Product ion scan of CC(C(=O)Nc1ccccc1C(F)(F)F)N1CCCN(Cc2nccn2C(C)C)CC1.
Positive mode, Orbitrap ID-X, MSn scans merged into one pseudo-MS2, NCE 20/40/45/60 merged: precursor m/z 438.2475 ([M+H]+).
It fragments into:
s, above 30% of base peak: 254.0787 [C13H11F3NO+]; 186.0714; 139.1229 [C8H15N2+]; 112.0994 [C6H12N2+]; 96.0807 [C6H10N+]; 83.0603 [C4H7N2+]; 81.0446 [C4H5N2+] | m, 5-30%: 438.2474 [C22H31F3N5O+]; 185.0635; 172.0369 [C8H5F3N+]; 145.0259 [C7H4F3+]; 123.0914 [C7H11N2+]; 97.0760 [C5H9N2+]; 81.0572; 80.0494 [C5H6N+]; 54.0338 [C3H4N+]
